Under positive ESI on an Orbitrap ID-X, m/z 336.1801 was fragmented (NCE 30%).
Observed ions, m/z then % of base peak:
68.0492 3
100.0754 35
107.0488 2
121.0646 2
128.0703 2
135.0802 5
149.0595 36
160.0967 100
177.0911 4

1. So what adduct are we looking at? [M+H]+
2. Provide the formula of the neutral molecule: C18H25NO5
3. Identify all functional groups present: ester, amide, methoxy, benzene ring, pyrrolidine
4. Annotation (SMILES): CCOc1ccccc1CCC(=O)N1CC(OC)CC1C(=O)OC
